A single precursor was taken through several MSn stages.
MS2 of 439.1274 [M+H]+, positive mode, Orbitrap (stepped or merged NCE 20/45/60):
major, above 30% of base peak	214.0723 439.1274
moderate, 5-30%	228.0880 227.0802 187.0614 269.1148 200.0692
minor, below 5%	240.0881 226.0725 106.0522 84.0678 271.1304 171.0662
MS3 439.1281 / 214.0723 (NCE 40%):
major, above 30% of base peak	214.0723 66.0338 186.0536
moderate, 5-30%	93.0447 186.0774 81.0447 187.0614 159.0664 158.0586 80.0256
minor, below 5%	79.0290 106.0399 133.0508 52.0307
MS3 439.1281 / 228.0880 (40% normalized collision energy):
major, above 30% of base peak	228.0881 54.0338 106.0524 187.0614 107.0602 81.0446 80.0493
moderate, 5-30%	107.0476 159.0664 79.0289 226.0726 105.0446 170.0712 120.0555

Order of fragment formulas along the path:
C21H20ClN6O3+, minus C11H12ClNO2 gives C10H8N5O+
C21H20ClN6O3+, minus C10H10ClNO2 gives C11H10N5O+
1. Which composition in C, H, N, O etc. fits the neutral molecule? C21H19ClN6O3
2. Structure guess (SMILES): O=C(COc1ccc(Cl)cc1)N1CCN(c2ccc3nnc(-c4ccco4)n3n2)CC1
